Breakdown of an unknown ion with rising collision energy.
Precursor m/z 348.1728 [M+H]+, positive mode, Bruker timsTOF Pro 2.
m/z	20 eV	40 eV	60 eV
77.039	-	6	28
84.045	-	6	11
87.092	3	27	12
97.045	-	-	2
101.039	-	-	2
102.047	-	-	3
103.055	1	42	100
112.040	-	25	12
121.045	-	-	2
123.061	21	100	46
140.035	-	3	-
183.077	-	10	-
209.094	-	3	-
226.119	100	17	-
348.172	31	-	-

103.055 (C8H7+) becomes the base peak at high energy, while 226.119 (C10H16N3O3+) holds that role at low energy.
What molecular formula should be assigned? C18H22FN3O3
Give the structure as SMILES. CC(c1ccccc1F)N1CCN(C(=O)CN2C(=O)CCC2=O)CC1
